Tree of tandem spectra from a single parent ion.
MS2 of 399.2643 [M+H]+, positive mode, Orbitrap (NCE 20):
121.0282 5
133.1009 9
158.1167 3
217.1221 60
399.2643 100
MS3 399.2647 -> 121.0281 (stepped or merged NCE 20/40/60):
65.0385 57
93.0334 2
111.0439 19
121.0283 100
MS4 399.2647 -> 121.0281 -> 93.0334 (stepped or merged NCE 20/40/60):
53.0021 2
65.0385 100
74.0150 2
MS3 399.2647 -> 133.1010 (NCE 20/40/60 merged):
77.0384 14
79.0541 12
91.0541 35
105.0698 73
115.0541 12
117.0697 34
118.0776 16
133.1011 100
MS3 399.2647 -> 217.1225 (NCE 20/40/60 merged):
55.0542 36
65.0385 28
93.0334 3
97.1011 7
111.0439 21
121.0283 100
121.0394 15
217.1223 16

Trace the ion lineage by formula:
C24H35N2O3+ -(C17H30N2O)-> C7H5O2+ -(CO)-> C6H5O+
C24H35N2O3+ -(C14H22N2O3)-> C10H13+
C24H35N2O3+ -(C10H18N2O)-> C14H17O2+
Q: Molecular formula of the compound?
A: C24H34N2O3
Q: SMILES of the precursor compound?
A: O=C(c1ccc(OCC2CCCCC2)cc1)N1CC2(CCNCC2)C2COCC21
